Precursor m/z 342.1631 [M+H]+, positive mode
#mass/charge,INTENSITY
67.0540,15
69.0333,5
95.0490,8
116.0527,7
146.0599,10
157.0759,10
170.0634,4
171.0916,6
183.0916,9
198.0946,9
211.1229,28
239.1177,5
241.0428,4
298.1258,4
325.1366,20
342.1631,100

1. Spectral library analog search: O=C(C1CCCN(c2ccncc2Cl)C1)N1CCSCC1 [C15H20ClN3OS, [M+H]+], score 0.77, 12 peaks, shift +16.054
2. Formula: C19H23N3OS
3. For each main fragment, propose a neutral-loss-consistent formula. 325.1366 C19H21N2OS+, 241.0428 C13H9N2OS+, 67.0540 C5H7+
4. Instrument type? Orbitrap ID-X
5. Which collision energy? stepped or merged NCE 20/60
